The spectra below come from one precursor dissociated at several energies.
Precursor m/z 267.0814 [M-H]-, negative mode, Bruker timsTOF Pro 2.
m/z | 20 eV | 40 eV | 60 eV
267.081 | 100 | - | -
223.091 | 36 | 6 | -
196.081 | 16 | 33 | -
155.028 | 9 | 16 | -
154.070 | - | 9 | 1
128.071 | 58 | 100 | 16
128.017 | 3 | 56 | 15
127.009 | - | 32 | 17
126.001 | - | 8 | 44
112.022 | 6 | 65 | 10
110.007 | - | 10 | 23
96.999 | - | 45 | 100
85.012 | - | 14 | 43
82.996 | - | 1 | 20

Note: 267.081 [C12H15N2O3S-] is the top peak at low CE, replaced by 96.999 [C4H3NS-] once the energy is high.
- For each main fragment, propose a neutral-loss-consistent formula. 223.091 C11H15N2OS-; 155.028 C6H7N2OS-; 128.071 C6H10NO2-; 112.022 C5H6NS-; 110.007 C5H4NS-; 96.999 C4H3NS-; 82.996 C4H3S-
- Formula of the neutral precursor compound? C12H16N2O3S
- What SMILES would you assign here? CC1(C(=O)O)CCN(C(=O)CCc2cscn2)C1
- What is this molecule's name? 3-methyl-1-[3-(1,3-thiazol-4-yl)propanoyl]pyrrolidine-3-carboxylic acid
